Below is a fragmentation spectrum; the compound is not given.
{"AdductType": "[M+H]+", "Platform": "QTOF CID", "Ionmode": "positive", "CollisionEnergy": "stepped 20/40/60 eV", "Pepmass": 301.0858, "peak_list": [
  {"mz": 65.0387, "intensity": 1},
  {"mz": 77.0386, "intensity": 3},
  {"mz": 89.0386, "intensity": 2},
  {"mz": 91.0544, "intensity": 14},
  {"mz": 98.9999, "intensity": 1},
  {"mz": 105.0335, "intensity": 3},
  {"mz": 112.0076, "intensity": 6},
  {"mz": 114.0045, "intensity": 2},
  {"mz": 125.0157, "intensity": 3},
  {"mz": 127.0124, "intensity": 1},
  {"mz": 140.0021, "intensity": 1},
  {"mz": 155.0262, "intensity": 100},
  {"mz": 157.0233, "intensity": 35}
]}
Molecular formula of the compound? C15H13ClN4O. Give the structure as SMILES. COc1ccc(Cn2ccnc2-c2cnccn2)c(Cl)c1. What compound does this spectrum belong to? 2-{1-[(2-chloro-4-methoxyphenyl)methyl]-1H-imidazol-2-yl}pyrazine.
